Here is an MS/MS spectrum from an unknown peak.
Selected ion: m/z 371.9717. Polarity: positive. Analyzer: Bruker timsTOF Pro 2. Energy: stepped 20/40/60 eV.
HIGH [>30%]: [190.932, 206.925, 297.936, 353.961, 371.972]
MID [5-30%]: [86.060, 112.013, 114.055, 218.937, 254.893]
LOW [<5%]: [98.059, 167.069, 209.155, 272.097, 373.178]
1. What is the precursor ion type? [M+H]+
2. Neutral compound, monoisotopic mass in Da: 370.9638
3. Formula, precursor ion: C11H13BrF2NO4S+
4. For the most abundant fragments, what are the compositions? 353.961 C11H11BrF2NO3S+; 297.936 C8H7BrF2NO2S+; 114.055 C5H8NO2+
5. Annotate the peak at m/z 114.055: C5H8NO2+
6. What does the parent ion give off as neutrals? H2O (water) to 353.961, C3H6O2 (C3H6O2 (methyl acetate or propionic acid)) to 297.936
7. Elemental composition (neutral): C11H12BrF2NO4S
8. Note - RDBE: 5
9. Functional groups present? alcohol, sulfonamide, benzene ring, morpholine, aryl fluoride, aryl bromide
10. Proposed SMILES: O=S(=O)(c1cc(Br)c(F)cc1F)N1CCOC(CO)C1
